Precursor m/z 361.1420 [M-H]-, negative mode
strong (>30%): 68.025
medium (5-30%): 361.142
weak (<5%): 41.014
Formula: C19H18N6O2
Fragments: 68.025 C2H2N3-
Groups: amide, urea, benzene ring
Smiles: C1Cc2cc(NC(=O)c3ccccc3Cn3cncn3)ccc2N1C(N)=O
Instrument: Orbitrap ID-X
Collision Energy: stepped or merged NCE 20/30/60
